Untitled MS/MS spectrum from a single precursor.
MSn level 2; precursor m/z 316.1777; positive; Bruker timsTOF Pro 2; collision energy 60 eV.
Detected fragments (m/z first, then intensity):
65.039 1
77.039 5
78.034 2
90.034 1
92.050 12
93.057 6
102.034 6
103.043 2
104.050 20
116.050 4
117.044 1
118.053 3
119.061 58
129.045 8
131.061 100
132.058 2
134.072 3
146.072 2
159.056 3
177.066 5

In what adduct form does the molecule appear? [M+H]+
Monoisotopic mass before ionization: 315.1695
Calculated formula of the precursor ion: C16H22N5O2+
Deduce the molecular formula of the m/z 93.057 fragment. C6H7N+
Determine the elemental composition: C16H21N5O2
rdbe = 9
What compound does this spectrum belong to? 2-(cyclopentyloxy)-N-[3-(1-ethyl-1H-1,2,3,4-tetrazol-5-yl)phenyl]acetamide
2D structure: CCn1nnnc1-c1cccc(NC(=O)COC2CCCC2)c1
